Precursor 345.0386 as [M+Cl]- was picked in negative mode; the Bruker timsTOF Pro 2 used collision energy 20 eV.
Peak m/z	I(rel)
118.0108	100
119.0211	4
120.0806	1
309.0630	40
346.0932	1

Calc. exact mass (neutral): 310.0700
Give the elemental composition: C13H12F2N4OS
What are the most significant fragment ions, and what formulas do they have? 309.0630 C13H11F2N4OS-; 118.0108 C4H2F2NO-
Best-matching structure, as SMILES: c1cc2c(NCc3cc(C(F)F)on3)nc(CC)nc2s1
